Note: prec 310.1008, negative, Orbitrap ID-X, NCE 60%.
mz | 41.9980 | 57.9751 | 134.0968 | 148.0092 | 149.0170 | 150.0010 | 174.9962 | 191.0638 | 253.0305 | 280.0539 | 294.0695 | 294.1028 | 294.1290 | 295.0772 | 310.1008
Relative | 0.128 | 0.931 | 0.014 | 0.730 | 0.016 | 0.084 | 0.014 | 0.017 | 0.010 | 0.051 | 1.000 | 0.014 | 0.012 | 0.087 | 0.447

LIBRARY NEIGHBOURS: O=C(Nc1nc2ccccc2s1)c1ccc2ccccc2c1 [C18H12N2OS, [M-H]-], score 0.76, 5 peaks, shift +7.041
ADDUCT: [M-H]-
FORMULA: C17H17N3OS
PRECURSOR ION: C17H16N3OS-
FRAGMENTS: 295.0772 C16H13N3OS-, 294.0695 C16H12N3OS-, 280.0539 C15H10N3OS-, 148.0092 C7H4N2S-, 41.9980 CNO-
NEUTRAL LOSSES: CH3 (a methyl radical) to 295.0772
GROUPS: amide; benzene ring; pyridine; thiazole
SMILES: CC(C)(C)c1cc(C(=O)Nc2nc3ccccc3s2)ccn1
